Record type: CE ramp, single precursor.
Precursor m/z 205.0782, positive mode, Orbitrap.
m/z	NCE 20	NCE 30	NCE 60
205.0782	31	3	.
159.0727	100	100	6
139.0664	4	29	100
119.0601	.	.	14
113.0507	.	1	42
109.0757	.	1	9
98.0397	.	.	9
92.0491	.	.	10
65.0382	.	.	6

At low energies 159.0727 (C7H9F2N2+) dominates the spectrum; 139.0664 (C7H8FN2+) does so at high energies.
- Ionization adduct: [M+H]+
- Best-fit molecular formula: C8H10F2N2O2
- Report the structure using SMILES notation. Cc1cc(C(F)F)nn1C(C)C(=O)O
- Known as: 2-[3-(difluoromethyl)-5-methyl-1H-pyrazol-1-yl]propanoic acid
